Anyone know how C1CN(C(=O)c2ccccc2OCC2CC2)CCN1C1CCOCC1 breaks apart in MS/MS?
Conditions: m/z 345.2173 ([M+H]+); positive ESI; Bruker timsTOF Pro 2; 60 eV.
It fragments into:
Ion m/z|Rel. Int.
87.093|8
91.055|12
93.035|17
99.093|11
107.050|5
121.030|100
133.029|5
171.150|9
